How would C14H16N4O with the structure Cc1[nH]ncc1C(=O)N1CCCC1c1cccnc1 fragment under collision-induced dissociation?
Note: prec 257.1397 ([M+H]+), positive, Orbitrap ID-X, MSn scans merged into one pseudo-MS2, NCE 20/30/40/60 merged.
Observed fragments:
{{94.0651, 26} C6H8N+, {109.0394, 75} C5H5N2O+, {121.0759, 12} C7H9N2+, {147.0916, 34} C9H11N2+, {149.1072, 100} C9H13N2+, {257.1396, 87} C14H17N4O+}
